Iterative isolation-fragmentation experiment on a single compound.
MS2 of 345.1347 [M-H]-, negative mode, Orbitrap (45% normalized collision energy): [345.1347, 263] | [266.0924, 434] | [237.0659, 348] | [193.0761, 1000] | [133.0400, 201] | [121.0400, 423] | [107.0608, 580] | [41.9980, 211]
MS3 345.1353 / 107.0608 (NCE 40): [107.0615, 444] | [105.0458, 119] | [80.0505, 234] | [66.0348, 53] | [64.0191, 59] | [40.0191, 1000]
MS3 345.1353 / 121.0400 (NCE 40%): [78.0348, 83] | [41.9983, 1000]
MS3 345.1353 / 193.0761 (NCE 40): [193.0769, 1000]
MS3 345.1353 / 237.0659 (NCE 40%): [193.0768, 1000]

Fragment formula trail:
C20H17N4O2-, minus C14H10N2O2 gives C6H7N2-
C20H17N4O2-, minus C14H12N2O gives C6H5N2O-
C20H17N4O2-, minus C7H8N2O2 gives C13H9N2-
C20H17N4O2-, minus C6H8N2 gives C14H9N2O2-
Formula	C20H18N4O2
Smiles	Cc1ccnc(NC(=O)c2cccc(NC(=O)c3cccnc3)c2C)c1
